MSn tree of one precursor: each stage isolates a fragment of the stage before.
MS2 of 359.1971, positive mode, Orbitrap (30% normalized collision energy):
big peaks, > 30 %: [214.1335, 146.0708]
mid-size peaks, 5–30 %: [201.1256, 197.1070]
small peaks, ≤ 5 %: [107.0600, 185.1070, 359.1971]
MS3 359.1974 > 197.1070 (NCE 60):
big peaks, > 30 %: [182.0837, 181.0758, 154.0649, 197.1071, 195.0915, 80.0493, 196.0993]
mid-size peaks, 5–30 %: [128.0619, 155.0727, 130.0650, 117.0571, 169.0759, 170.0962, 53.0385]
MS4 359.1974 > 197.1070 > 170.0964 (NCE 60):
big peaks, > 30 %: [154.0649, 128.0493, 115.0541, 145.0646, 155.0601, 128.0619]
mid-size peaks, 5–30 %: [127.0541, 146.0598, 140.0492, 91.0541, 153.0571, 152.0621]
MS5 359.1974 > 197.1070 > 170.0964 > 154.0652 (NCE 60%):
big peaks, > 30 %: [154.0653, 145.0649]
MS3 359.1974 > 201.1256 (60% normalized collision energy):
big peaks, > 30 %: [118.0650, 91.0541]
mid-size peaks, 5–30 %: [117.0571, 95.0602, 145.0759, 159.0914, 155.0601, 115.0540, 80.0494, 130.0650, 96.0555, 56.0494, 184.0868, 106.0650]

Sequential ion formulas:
C21H23N6+ -(C8H10N4)-> C13H13N2+ -(CHN)-> C12H12N+ -(CH4)-> C11H8N+
C21H23N6+ -(C9H8N3)-> C12H15N3+
Q: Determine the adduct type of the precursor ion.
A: [M+H]+
Q: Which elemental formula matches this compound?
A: C21H22N6
Q: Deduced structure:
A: CCc1c(NCc2ncnn2-c2ccccc2)cnn1-c1ccccc1C
Q: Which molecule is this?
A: 5-ethyl-1-(2-methylphenyl)-N-[(1-phenyl-1H-1,2,4-triazol-5-yl)methyl]-1H-pyrazol-4-amine
